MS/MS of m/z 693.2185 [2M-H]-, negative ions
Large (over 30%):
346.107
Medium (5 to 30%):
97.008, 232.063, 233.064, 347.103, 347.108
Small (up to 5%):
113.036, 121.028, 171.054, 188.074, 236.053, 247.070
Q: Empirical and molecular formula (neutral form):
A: C16H17N3O6
Q: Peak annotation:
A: 121.028 C7H5O2-, 113.036 C4H5N2O2-
Q: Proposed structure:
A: COCc1nc(C2COCCN2C(=O)c2cccc(C(=O)O)c2)no1
Q: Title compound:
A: 3-{3-[5-(methoxymethyl)-1,2,4-oxadiazol-3-yl]morpholine-4-carbonyl}benzoic acid
Q: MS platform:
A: Bruker timsTOF Pro 2
Q: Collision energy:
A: stepped 20/40/60 eV
Q: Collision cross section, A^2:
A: 252.7
